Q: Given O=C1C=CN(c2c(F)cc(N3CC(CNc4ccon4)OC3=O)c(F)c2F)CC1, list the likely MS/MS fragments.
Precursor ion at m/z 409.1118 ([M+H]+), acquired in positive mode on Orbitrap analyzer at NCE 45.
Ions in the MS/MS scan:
+++ (over 30%) at m/z 123.055 [C6H7N2O+] 269.053 [C12H8F3N2O2+] 111.055 [C5H7N2O+] 243.074 [C11H10F3N2O+] 97.039 [C4H5N2O+] 281.090 [C14H12F3N2O+] 141.066 [C6H9N2O2+] 255.074 [C12H10F3N2O+] 225.063 [C11H8F3N2+] 269.089 [C13H12F3N2O+] 161.032 [C6H4F3N2+] 263.078 [C14H10F3N2+] 199.047 [C9H6F3N2+] 85.039 [C3H5N2O+].
++ (5 to 30%) at m/z 251.043 [C12H6F3N2O+] 251.079 [C13H10F3N2+].
